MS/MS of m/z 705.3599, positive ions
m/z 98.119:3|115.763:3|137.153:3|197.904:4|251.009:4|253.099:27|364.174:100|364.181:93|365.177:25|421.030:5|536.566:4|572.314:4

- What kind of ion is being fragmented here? [2M+Na]+
- Formula: C18H23N5O2
- Which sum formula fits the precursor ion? C36H46N10NaO4+
- Identity: N-cyclopropyl-2-{[(1,3-dimethyl-1H-pyrazol-5-yl)carbamoyl]amino}-3-phenylpropanamide
- Enter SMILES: c1cccc(CC(NC(=O)Nc2cc(C)nn2C)C(=O)NC2CC2)c1
- Instrument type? Bruker timsTOF Pro 2
- CE: stepped 20/40/60 eV
- Collision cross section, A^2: 269.1
